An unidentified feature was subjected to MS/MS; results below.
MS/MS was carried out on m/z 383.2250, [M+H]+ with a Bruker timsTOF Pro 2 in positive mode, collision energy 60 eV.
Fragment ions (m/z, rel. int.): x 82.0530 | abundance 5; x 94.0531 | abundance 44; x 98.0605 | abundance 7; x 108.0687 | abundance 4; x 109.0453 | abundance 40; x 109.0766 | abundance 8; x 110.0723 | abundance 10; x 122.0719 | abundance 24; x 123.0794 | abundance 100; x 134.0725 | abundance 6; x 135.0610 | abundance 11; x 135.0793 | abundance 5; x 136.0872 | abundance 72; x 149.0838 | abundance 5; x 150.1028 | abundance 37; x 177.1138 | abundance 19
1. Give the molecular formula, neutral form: C22H27FN4O
2. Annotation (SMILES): C1CN(C(=O)C2(c3cccc(F)c3)CCCCC2)CCN1c1ccnc(C)n1
3. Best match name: 4-{4-[1-(3-fluorophenyl)cyclohexanecarbonyl]piperazin-1-yl}-2-methylpyrimidine
